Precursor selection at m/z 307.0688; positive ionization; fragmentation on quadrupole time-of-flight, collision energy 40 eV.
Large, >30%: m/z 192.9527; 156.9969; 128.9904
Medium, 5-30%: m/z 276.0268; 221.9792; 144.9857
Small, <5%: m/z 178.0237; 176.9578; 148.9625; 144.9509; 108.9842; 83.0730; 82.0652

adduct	[M+H]+
formula	C12H16ClFN2O2S
smiles	CNC1CCCN(S(=O)(=O)c2cccc(Cl)c2F)C1
name	1-(3-chloro-2-fluorobenzenesulfonyl)-N-methylpiperidin-3-amine
